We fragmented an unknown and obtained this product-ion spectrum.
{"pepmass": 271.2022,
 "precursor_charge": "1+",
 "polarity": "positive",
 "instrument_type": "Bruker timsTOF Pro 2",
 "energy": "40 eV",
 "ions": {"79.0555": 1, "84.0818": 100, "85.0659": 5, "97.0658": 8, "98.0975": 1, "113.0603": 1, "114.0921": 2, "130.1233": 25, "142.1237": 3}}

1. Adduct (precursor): [M+H]+
2. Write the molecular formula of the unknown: C14H26N2O3
3. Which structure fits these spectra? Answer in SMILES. CCOC1CCCN(C(=O)C2(CN)CCOCC2)C1
